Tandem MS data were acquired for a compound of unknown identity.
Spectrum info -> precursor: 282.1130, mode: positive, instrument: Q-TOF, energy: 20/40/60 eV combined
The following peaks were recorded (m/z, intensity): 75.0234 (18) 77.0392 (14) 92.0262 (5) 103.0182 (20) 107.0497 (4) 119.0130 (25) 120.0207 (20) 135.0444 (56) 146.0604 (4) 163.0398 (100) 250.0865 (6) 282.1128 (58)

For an [M+H-CH3OH]+ ion, the uncharged species has mass 282.1130 + 31.0189 = 313.1319 Da.
10 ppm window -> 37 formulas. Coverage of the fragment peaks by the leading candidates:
C11H19N7O2S -0.5 ppm, 83%
C18H19NO4 +1.7 ppm, 100%
C15H20FNO5 -2.0 ppm, 98%
C15H23NO4S -9.1 ppm, 98%
The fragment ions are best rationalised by C18H19NO4 (delta +1.7 ppm, RDBE 10).
Fragment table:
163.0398 C9H7O3+, loss of C8H9N
135.0444 C8H7O2+, loss of C9H9NO
120.0207 C7H4O2+, loss of C10H12NO
119.0130 C7H3O2+, loss of C10H13NO
103.0182 C7H3O+, loss of C10H13NO2
Substructures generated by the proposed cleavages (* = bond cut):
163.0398 *C(=O)c1cccc(C(=O)OC)c1
135.0444 *c1cccc(C(=O)OC)c1
120.0207 *OC(=O)c1cccc(*)c1
119.0130 *OC(=O)c1cccc(*)c1
We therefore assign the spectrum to COC(=O)c1cccc(C(=O)Nc2cccc(C(C)OC)c2)c1, a compound of formula C18H19NO4.
No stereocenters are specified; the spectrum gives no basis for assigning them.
